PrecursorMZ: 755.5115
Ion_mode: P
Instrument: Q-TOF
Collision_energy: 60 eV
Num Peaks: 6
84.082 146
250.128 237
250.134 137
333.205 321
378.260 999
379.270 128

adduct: [2M+H]+
formula: C18H31N7O2
rdbe: 7
smiles: CNc1nccc(N2CC(NC3CCN(C(=O)N(C)C)CC3)C(OC)C2)n1
